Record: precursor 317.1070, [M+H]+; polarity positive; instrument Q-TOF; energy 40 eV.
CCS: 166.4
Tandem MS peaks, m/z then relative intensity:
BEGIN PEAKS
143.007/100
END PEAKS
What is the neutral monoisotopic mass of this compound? 316.0990
Molecular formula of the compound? C14H18ClFN2O3
Write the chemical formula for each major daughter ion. 143.007 C7H5ClF+
Calc. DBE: 6
Q: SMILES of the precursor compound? CN(CC(=O)O)C1CN(Cc2ccc(F)cc2Cl)CC1O
